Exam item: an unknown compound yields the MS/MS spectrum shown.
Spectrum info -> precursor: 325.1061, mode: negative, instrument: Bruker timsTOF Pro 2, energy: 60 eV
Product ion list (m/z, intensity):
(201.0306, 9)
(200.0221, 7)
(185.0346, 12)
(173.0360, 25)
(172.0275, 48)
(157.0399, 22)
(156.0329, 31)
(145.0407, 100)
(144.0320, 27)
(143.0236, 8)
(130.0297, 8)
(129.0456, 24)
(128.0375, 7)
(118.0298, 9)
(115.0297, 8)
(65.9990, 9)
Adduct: [M-H]-
Formula: C15H14N6O3
Smiles: COC(=O)c1cn(-c2cccc(NC(=O)c3ccnn3C)c2)nn1
